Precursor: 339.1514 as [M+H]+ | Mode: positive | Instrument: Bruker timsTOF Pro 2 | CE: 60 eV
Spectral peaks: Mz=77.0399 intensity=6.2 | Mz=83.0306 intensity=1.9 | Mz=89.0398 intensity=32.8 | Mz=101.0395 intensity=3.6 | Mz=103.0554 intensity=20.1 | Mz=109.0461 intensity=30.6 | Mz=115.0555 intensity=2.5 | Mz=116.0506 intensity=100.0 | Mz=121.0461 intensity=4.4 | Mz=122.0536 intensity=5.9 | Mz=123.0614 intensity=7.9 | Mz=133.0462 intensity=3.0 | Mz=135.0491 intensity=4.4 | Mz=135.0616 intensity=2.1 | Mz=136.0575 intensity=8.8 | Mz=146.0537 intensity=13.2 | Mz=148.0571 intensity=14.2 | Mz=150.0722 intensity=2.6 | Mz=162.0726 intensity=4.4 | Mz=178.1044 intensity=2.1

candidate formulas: C20H19FN2O2 (+3.2 ppm), C17H23ClF4 (+5.0 ppm), C15H20ClFN6 (+5.7 ppm); 51 CHNOPSFCl formulas within 10 ppm
formula: C20H19FN2O2
precursor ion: C20H20FN2O2+
fragments: 148.0571 C9H7FN+; 146.0537 C10H7F+; 109.0461 C7H6F+
diagnostic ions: 109.0461 = fluorobenzyl
smiles: CC1CN(C(=O)Cc2ccc(C#N)cc2)CC(c2ccc(F)cc2)O1
